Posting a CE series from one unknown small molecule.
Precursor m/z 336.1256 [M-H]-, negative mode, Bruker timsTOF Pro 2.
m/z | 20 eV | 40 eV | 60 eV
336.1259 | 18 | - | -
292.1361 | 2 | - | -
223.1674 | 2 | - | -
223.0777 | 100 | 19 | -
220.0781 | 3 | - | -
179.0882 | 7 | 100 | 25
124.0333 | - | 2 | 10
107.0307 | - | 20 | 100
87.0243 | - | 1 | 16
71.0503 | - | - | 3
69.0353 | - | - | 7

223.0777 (C12H12FO3-) is most intense at low collision energy but is overtaken by 107.0307 (C7H4F-) at high collision energy.
{"fragments": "223.0777 C12H12FO3-, 179.0882 C11H12FO-, 107.0307 C7H4F-, 87.0243 C7H3-", "formula": "C17H20FNO5", "smiles": "O=C(O)C1COCCN1C(=O)c1ccc(F)c(COCC2CC2)c1"}
